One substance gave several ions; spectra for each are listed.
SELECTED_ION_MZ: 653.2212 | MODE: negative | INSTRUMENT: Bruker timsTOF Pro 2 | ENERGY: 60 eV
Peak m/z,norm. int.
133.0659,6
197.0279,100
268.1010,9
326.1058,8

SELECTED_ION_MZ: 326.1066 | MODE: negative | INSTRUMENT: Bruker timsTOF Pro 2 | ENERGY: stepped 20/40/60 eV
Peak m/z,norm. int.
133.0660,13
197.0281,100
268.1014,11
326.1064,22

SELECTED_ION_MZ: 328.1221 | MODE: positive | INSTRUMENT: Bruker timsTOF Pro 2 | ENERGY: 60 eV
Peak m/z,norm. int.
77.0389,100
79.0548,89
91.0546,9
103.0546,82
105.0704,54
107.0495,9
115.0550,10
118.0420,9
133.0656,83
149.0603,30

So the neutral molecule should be 327.1142 from 653.2212 as [2M-H]-; 327.1139 from 326.1066 as [M-H]-; 327.1148 from 328.1221 as [M+H]+.
{"formula": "C15H21NO5S", "fragments": "from the [2M-H]- precursor, 326.1058 C15H20NO5S-; 268.1010 C13H18NO3S-; 197.0279 C9H9O3S-; 133.0659 C9H9O-", "smiles": "CCC(C)N(CC(=O)O)S(=O)(=O)c1ccc2c(c1)CC(C)O2"}
